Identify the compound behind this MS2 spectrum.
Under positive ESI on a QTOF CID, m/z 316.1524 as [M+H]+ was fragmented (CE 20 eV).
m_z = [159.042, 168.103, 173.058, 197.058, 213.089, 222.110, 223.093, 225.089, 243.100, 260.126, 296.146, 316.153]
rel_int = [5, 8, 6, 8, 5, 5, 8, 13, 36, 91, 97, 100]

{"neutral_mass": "315.1446", "precursor_ion": "C16H21F3NO2+", "fragments": "296.146 C16H20F2NO2+, 260.126 C13H17F3NO+, 243.100 C13H14F3O+, 225.089 C13H12F3+, 223.093 C13H13F2O+, 197.058 C11H8F3+, 173.058 C9H8F3+, 168.103 C9H14NO2+", "neutral_losses": "FH (hydrogen fluoride) to 296.146", "formula": "C16H20F3NO2", "rdbe": "6", "groups": "amide; benzene ring; trifluoromethyl", "smiles": "CCC(=O)NCC1(c2cccc(C(F)(F)F)c2)CCOCC1"}
